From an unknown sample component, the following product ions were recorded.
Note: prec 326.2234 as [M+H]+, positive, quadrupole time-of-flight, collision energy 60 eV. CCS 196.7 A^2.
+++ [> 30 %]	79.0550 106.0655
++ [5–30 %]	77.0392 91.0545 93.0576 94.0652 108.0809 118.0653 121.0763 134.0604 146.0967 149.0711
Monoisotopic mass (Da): 325.2154. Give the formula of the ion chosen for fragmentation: C20H28N3O+. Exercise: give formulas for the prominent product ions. 134.0604 C8H8NO+; 121.0763 C7H9N2+; 108.0809 C7H10N+; 106.0655 C7H8N+; 94.0652 C6H8N+; 93.0576 C6H7N+; 91.0545 C7H7+; 77.0392 C6H5+. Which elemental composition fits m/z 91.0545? C7H7+. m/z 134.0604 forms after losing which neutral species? C12H20N2. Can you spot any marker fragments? 77.0392 = phenyl. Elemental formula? C20H27N3O. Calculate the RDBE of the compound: 9. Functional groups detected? amide, aniline nitrogen, benzene ring, pyridine. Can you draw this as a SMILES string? c1cc(CNC(=O)c2cccc(NC(C)C(C)C)c2C)c(C)cn1.
